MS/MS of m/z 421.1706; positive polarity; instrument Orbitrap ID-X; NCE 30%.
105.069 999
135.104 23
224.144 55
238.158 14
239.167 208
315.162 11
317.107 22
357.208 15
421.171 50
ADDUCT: [M+H]+
FORMULA: C23H24N4O2S
FRAGMENTS: 239.167 C17H21N+, 224.144 C16H18N+, 105.069 C8H9+
SMILES: Cc1ccccc1CN(c1ccc(C(C)C)cc1)S(=O)(=O)c1cccn2cnnc12
